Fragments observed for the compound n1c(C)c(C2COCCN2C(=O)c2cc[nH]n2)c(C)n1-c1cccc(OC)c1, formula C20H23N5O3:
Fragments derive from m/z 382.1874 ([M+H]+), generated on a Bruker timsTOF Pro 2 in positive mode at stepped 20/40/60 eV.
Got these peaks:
large: 95.0241, 138.0668, 180.0777, 245.1291, 382.1882
medium: 86.0601, 94.0402, 148.0760, 203.1186, 288.1708
small: 77.0386, 107.0493, 160.0759, 201.1034, 215.1182, 229.1336
Collision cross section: 194.4
